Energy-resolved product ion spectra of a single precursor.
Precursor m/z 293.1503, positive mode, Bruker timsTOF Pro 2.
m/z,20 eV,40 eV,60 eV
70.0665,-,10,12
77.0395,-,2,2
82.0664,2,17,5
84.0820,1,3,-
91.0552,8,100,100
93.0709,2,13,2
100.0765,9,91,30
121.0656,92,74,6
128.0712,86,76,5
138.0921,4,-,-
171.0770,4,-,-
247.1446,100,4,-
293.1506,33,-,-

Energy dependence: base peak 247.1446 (C14H19N2O2+) at low CE -> 91.0552 (C7H7+) at high CE.
1. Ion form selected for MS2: [M+H]+
2. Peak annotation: 247.1446 C14H19N2O2+, 128.0712 C6H10NO2+, 121.0656 C8H9O+, 100.0765 C5H10NO+, 93.0709 C7H9+, 91.0552 C7H7+, 82.0664 C5H8N+, 70.0665 C4H8N+
3. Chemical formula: C15H20N2O4
4. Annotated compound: 1-({[(2-methoxyphenyl)methyl]carbamoyl}methyl)pyrrolidine-2-carboxylic acid
5. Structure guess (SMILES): c1ccc(OC)c(CNC(=O)CN2CCCC2C(=O)O)c1
